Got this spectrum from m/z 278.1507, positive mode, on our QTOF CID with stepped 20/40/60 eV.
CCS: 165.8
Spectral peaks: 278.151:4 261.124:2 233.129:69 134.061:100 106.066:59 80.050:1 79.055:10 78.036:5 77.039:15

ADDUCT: [M+H]+
FORMULA: C14H19N3O3
SMILES: CCc1cncc(C(=O)N2CC(OC)CC2C(N)=O)c1
